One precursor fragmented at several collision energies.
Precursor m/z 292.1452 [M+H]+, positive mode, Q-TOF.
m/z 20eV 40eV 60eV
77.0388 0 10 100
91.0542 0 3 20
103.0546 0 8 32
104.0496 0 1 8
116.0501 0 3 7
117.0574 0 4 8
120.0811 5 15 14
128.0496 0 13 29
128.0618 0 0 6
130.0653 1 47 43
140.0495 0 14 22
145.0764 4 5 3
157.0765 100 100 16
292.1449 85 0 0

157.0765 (C10H9N2+) dominates at low energy and 77.0388 (C6H5+) at high energy.
Q: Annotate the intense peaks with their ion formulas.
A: 157.0765 C10H9N2+; 140.0495 C10H6N+; 130.0653 C9H8N+; 128.0496 C9H6N+; 120.0811 C8H10N+; 91.0542 C7H7+; 77.0388 C6H5+
Q: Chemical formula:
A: C18H17N3O
Q: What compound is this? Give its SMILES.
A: Cc1ccccc1NC(=O)Cn1cc(-c2ccccc2)cn1
